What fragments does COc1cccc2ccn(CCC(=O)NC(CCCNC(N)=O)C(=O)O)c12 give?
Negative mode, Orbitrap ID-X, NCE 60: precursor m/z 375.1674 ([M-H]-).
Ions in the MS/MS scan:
	131.0365		100
	131.0815		50 C5H11N2O2-
	146.0599		45
	141.1022		18 C7H13N2O-
	41.9979		7 CNO-
	83.0606		6 C4H7N2-
	185.0920		4 C8H13N2O3-
	70.0291		4 C3H4NO-
